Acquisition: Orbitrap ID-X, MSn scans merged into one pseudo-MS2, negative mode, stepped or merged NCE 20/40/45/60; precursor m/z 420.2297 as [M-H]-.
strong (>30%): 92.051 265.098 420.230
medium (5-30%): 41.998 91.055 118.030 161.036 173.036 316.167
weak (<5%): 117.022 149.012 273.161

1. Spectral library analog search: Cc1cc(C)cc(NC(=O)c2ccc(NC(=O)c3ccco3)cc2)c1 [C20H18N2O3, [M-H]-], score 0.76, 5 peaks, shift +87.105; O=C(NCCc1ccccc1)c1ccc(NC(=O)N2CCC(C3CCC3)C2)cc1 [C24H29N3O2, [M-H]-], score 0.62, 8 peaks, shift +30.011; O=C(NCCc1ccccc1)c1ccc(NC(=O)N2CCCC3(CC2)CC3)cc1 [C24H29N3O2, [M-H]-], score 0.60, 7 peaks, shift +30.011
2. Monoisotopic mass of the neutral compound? 421.2365
3. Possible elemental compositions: C12H30F3N9O4 (-0.7 ppm), C25H31N3O3 (+1.0 ppm), C23H36NO4P (-2.9 ppm), C21H35F3NO2P (+2.9 ppm), C23H28FN7 (-4.9 ppm); 35 CHNOPSFCl formulas within 5 ppm
4. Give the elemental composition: C25H31N3O3
5. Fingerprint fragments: 41.998 = cyanate
6. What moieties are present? amide; urea; benzene ring; pyrrolidine
7. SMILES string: c1(C(=O)NCCc2ccccc2)ccc(NC(=O)N2CCC(C3CCOCC3)C2)cc1
